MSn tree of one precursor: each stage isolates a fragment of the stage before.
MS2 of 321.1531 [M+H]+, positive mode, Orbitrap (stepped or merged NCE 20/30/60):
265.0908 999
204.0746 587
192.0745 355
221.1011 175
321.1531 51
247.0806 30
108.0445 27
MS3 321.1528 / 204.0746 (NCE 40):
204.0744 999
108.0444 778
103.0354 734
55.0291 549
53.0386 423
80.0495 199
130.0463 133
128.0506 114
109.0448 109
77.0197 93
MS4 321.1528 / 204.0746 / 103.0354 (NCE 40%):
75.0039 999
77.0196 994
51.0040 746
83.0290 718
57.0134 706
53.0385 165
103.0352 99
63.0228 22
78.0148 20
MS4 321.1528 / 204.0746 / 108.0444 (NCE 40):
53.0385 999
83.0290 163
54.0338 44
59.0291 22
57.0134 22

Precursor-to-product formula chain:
C13H20F3N4O2+, minus C5H11NO2 gives C8H9F3N3+, minus C3H4FN3 gives C5H5F2+
1. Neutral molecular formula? C13H19F3N4O2
2. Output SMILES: CC(C)(C)OC(=O)NCc1nnc2n1CC(C(F)(F)F)CC2
